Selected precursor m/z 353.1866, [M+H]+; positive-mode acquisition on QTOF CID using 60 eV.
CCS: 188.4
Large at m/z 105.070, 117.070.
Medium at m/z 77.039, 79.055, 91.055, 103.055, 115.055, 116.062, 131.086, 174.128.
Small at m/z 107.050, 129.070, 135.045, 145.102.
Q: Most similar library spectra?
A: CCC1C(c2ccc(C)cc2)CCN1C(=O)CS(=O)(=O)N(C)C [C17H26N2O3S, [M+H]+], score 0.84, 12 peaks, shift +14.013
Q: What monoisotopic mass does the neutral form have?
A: 352.1787
Q: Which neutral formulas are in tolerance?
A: C21H24N2O3 (+1.8 ppm), C18H31ClF2S (-2.8 ppm), C15H29ClN2O5 (+8.0 ppm); 50 CHNOPSFCl formulas within 10 ppm
Q: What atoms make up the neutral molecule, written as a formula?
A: C21H24N2O3
Q: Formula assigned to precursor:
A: C21H25N2O3+
Q: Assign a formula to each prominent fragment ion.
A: 174.128 C12H16N+, 131.086 C10H11+, 117.070 C9H9+, 115.055 C9H7+, 105.070 C8H9+, 91.055 C7H7+, 79.055 C6H7+, 77.039 C6H5+
Q: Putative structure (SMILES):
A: CC(C(=O)NCc1ccc(C(=O)O)cc1)N1CCCc2ccccc2C1
